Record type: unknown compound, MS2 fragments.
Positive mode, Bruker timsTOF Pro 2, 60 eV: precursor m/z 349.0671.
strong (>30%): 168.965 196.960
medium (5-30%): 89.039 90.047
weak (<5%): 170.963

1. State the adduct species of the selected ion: [M+H]+
2. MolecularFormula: C15H17BrN4O
3. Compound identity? 1-(3-bromo-5-methylbenzoyl)-4-(1H-1,2,4-triazol-1-yl)piperidine
4. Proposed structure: C(=O)(c1cc(C)cc(Br)c1)N1CCC(n2cncn2)CC1
